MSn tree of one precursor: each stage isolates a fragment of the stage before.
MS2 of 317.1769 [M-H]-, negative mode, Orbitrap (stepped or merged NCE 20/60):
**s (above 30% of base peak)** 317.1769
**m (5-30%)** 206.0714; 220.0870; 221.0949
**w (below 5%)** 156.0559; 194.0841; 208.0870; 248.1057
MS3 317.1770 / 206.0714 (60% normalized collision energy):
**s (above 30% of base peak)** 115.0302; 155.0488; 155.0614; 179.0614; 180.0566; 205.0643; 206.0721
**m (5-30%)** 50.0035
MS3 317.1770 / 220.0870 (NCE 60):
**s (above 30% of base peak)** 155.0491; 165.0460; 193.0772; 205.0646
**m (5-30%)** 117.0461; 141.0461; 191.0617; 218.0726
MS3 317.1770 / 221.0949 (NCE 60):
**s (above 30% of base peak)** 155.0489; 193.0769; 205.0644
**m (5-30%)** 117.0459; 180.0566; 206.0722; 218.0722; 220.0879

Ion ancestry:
C20H21N4-, minus C7H13N gives C13H8N3-
C20H21N4-, minus C6H11N gives C14H10N3-
C20H21N4-, minus C6H10N gives C14H11N3-
Question: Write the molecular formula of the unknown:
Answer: C20H22N4
Question: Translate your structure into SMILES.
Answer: CCCc1cc(NC2CCCC2)n2c(nc3ccccc32)c1C#N
